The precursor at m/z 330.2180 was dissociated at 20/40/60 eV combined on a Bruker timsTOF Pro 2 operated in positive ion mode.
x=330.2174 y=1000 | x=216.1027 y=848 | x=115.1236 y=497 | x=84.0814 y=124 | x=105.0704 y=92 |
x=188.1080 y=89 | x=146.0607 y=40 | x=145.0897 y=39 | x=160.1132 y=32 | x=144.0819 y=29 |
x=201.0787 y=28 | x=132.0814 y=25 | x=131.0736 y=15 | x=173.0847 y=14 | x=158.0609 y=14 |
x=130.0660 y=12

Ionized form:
[M+H]+
Candidate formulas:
C19H27N3O2 (+1.2 ppm), C15H23N9 (+9.4 ppm), C14H25F2N7 (-9.8 ppm); 20 CHNOPSFCl formulas within 10 ppm
What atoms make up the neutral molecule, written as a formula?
C19H27N3O2
Unsaturation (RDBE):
8
Which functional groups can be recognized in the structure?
amide, lactam, secondary amine, benzene ring, pyrrolidine
Report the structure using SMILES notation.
CNCC1CCN(C(=O)C2CCN(c3cc(C)cc(C)c3)C2=O)C1
